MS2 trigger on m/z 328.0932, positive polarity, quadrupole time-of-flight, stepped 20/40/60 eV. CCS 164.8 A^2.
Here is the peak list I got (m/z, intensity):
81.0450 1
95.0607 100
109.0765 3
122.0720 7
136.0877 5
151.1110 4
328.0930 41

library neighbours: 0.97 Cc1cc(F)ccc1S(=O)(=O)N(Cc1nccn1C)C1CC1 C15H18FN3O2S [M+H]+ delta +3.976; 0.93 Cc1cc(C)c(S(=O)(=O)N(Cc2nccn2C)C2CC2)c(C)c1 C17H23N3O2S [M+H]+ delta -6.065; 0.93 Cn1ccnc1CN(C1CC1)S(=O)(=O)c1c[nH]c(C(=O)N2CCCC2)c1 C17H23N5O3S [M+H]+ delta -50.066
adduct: [M+H]+
formula: C14H15F2N3O2S
fragments: 95.0607 C5H7N2+
smiles: Cn1ccnc1CN(C1CC1)S(=O)(=O)c1cc(F)ccc1F
